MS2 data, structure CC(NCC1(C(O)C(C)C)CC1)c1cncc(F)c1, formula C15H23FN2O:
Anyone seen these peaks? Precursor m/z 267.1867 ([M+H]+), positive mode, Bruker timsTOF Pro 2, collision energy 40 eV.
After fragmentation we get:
141.0832 3
124.0564 100
109.1023 4
98.0415 10
97.0456 6
96.0256 9
81.0713 4
77.0396 4
CCS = 164.3
